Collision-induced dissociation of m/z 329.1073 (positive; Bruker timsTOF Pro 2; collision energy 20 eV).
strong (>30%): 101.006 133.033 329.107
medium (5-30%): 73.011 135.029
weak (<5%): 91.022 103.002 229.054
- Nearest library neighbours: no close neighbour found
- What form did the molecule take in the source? [M+H]+
- Formula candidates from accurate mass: C16H16N4O2S (+1.9 ppm), C8H17F5N4O2S (+2.4 ppm), C15H20O6S (+6.0 ppm); 72 CHNOPSFCl formulas within 10 ppm
- What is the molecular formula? C16H16N4O2S
- Fragment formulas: 133.033 C5H9O2S+, 101.006 C4H5OS+, 73.011 C3H5S+
- What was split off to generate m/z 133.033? C11H8N4
- Calc. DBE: 11
- Substructures: ester, methoxy, thioether, benzene ring
- Structural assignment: COC(=O)CC(C)Sc1ccc2nnc(-c3ccccc3)n2n1
- Give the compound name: methyl 3-({3-phenyl-[1,2,4]triazolo[4,3-b]pyridazin-6-yl}sulfanyl)butanoate
